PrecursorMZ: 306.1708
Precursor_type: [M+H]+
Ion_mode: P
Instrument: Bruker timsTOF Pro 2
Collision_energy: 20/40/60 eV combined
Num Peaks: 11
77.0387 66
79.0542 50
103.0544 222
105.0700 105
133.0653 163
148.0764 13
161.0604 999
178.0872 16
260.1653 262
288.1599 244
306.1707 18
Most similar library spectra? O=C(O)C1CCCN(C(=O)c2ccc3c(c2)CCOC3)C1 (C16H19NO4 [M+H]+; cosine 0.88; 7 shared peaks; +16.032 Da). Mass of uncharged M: 305.1627. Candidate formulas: C14H24FNO5 (-1.1 ppm), C17H23NO4 (+2.7 ppm), C15H28FNS2 (-3.9 ppm), C12H23F4NO3 (+6.9 ppm); 18 CHNOPSFCl formulas within 10 ppm. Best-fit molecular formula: C17H23NO4. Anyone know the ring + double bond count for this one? 7. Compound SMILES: CCC(CC)(CNC(=O)c1ccc2c(c1)CCOC2)C(=O)O. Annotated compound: 2-{[(3,4-dihydro-1H-2-benzopyran-6-yl)formamido]methyl}-2-ethylbutanoic acid.
